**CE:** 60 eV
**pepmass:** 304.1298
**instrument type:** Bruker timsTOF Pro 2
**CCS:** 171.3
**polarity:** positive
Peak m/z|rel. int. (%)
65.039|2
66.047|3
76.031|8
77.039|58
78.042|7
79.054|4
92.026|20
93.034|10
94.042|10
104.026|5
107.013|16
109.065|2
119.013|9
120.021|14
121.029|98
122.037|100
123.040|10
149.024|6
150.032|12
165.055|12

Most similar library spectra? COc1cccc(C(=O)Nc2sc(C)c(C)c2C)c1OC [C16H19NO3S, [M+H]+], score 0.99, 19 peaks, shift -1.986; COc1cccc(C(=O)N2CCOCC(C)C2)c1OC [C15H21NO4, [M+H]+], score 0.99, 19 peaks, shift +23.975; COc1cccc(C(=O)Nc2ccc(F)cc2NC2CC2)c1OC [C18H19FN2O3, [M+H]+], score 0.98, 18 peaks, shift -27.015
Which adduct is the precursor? [M+H]+
What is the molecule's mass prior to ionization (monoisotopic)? 303.1219
Which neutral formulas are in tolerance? C12H18FN3O5 (-1.7 ppm), C15H17N3O4 (+2.0 ppm), C10H18ClN7O2 (+4.9 ppm), C11H23ClFNO5 (-7.8 ppm); 37 CHNOPSFCl formulas within 10 ppm
Write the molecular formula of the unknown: C15H17N3O4
Annotation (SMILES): COc1cccc(C(=O)NCc2nc(C3CC3)no2)c1OC
